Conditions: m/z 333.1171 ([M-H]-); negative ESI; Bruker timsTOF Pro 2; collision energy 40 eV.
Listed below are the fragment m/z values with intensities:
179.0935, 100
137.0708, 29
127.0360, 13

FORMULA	C16H16F2N4O2
PRECURSOR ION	C16H15F2N4O2-
FRAGMENTS	179.0935 C8H11N4O-; 137.0708 C7H9N2O-; 127.0360 C7H5F2-
SMILES	C1CN(C(=O)Cc2cc(F)ccc2F)CC1c1cc(O)nc(N)n1
